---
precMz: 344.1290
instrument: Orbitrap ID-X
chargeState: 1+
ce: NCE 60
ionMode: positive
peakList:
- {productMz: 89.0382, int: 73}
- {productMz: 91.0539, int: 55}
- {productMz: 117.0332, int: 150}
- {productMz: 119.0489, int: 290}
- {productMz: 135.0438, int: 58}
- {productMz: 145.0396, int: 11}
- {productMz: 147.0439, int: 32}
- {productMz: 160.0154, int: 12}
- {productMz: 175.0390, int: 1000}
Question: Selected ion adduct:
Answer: [M+H]+
Question: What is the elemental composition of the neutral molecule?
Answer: C19H18FNO4
Question: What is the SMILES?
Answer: COc1cccc2cc(C(=O)NCC(OC)c3cccc(F)c3)oc12
